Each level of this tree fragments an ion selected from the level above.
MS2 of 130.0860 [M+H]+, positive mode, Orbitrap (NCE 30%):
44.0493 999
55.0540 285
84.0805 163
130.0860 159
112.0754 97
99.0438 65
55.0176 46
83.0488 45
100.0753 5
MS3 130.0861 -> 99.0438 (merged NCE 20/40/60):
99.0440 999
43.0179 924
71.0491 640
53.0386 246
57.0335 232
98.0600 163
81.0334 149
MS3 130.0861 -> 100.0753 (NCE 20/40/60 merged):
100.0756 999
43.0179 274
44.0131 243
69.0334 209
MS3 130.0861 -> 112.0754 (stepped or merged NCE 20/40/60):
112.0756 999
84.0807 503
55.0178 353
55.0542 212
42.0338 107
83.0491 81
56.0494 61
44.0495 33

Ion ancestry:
C6H12NO2+ -(CH5N)-> C5H7O2+
C6H12NO2+ -(CH2O)-> C5H10NO+
C6H12NO2+ -(H2O)-> C6H10NO+
{"formula": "C6H11NO2", "smiles": "CN1CC(CC(=O)O)C1"}
